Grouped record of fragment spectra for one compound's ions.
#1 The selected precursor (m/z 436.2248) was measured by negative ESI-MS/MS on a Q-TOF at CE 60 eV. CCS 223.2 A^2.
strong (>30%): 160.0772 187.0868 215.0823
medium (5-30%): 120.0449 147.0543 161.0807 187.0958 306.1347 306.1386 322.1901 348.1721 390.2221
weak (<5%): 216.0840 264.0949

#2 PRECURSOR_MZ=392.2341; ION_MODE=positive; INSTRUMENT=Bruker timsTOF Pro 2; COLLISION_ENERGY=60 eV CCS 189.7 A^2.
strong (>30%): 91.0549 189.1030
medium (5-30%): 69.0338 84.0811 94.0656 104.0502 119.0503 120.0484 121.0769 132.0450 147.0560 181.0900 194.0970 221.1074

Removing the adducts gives 391.2266 from 436.2248 as [M+HCOO]-; 391.2268 from 392.2341 as [M+H]+.
1. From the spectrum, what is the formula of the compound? C24H29N3O2
2. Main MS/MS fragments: from the [M+HCOO]- precursor, 348.1721 C21H22N3O2-, 215.0823 C12H11N2O2-, 187.0868 C11H11N2O-, 160.0772 C10H10NO-, 147.0543 C8H7N2O-
3. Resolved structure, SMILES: O=C(NCc1cccc(NC(=O)C2CC2)c1)c1ccc(CN2CCCCC2)cc1
4. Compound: N-[(3-cyclopropaneamidophenyl)methyl]-4-[(piperidin-1-yl)methyl]benzamide
